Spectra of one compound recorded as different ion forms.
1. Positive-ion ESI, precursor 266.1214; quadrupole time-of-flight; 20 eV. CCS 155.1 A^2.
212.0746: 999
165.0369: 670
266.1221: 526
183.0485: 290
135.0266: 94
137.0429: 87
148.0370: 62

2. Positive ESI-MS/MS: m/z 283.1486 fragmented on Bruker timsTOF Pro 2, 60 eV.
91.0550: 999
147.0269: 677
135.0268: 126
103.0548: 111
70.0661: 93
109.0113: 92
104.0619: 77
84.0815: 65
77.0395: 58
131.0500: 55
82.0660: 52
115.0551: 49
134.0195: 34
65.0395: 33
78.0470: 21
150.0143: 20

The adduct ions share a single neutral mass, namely 282.1407 from 266.1214 as [M+H-NH3]+; 282.1413 from 283.1486 as [M+H]+.
What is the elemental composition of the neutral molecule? C14H22N2O2S
Main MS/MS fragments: from the [M+H]+ precursor, 135.0268 C8H7S+; 104.0619 C8H8+; 103.0548 C8H7+; 91.0550 C7H7+; 70.0661 C4H8N+
Structure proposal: CC(C)c1ccccc1S(=O)(=O)N1CCCC1CN
